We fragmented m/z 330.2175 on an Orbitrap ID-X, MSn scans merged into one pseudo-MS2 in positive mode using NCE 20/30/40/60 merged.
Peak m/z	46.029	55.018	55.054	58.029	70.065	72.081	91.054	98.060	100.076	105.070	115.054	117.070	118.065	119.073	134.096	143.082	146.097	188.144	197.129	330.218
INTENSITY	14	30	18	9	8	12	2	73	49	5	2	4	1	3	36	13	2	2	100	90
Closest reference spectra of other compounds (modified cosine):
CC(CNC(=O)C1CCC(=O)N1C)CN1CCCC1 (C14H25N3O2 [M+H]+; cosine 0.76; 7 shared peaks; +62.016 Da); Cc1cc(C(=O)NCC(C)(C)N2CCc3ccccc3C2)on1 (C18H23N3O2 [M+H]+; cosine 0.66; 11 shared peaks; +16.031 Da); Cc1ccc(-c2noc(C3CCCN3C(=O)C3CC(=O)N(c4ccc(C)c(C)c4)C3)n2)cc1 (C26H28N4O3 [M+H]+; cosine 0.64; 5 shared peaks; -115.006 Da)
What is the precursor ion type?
[M+H]+
MONOISOTOPIC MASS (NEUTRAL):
329.2103
Formula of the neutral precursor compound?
C19H27N3O2
Any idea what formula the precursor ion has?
C19H28N3O2+
Peak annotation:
197.129 C10H17N2O2+, 134.096 C9H12N+, 100.076 C5H10NO+, 98.060 C5H8NO+, 55.018 C3H3O+
SMILES:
CCC(CNC(=O)C1CCCC(=O)N1)N1CCc2ccccc2C1
